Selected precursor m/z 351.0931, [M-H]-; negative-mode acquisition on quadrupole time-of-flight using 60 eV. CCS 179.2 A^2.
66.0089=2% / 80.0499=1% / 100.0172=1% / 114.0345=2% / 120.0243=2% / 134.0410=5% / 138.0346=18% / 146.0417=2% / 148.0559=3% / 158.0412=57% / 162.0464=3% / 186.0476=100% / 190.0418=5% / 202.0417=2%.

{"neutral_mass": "352.1005", "formula": "C15H17FN4O3S", "fragments": "162.0464 C8H5FN3-", "rdbe": "9", "smiles": "O=C(CS(=O)(=O)c1nnc(-c2ccccc2F)[nH]1)N1CCCCC1"}
